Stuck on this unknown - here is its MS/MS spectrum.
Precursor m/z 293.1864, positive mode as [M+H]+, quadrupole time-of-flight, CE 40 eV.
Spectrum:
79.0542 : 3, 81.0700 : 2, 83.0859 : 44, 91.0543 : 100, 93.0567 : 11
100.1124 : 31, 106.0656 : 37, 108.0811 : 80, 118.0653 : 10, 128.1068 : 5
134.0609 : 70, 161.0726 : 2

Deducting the [M+H]+ adduct from the precursor gives 293.1864 - 1.0073 = 292.1791 Da.
13 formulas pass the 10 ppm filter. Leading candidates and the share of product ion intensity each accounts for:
C9H24N8OS -0.9 ppm, 45%
C16H24N2O3 +1.5 ppm, 100%
C14H21FN6 -7.0 ppm, 82%
The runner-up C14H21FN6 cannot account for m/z 134.0609, which C16H24N2O3 explains as C8H8NO+.
Formula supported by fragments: C16H24N2O3, +1.5 ppm, RDBE 6.
Given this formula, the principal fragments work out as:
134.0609 C8H8NO+, loss of C8H17NO2
118.0653 C8H8N+, loss of C8H17NO3
108.0811 C7H10N+, loss of C9H15NO3
106.0656 C7H8N+, loss of C9H17NO3
100.1124 C6H14N+, loss of C10H11NO3
91.0543 C7H7+, loss of C9H18N2O3
83.0859 C6H11+, loss of C10H14N2O3
Parts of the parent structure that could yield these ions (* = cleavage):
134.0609 *C(=O)Nc1ccccc1C
108.0811 *Nc1ccccc1C
106.0656 *Nc1ccccc1C
100.1124 *CC(CCCC)N*
The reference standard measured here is N-(1-methoxyhexan-2-yl)-N'-(2-methylphenyl)ethanediamide, C16H24N2O3, CCCCC(COC)NC(=O)C(=O)Nc1ccccc1C.
